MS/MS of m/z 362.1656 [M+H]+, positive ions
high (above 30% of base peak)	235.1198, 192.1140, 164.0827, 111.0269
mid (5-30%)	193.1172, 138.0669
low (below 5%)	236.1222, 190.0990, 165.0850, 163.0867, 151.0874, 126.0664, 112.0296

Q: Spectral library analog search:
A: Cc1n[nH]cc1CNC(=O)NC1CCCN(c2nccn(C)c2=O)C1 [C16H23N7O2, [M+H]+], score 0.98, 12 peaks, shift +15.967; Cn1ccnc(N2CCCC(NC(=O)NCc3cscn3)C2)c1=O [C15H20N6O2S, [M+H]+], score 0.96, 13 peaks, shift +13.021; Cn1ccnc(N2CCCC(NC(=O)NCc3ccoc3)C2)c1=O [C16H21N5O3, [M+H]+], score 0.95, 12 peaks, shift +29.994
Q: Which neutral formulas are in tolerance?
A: C15H28N3O3PS (-1.6 ppm), C17H23N5O2S (+3.0 ppm), C13H28FNO7S (+3.5 ppm), C9H19F4N9O2 (-4.0 ppm), C11H26Cl2FN7O (+6.5 ppm); 68 CHNOPSFCl formulas within 10 ppm
Q: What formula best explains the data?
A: C17H23N5O2S
Q: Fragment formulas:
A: 235.1198 C11H15N4O2+, 192.1140 C10H14N3O+, 164.0827 C8H10N3O+, 138.0669 C6H8N3O+, 111.0269 C6H7S+
Q: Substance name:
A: 1-[1-(4-methyl-3-oxo-3,4-dihydropyrazin-2-yl)piperidin-3-yl]-3-[(4-methylthiophen-3-yl)methyl]urea
Q: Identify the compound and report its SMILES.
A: C1CCC(NC(=O)NCc2cscc2C)CN1c1nccn(C)c1=O
Q: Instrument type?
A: Bruker timsTOF Pro 2
Q: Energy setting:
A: 40 eV
Q: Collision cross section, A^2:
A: 182.5
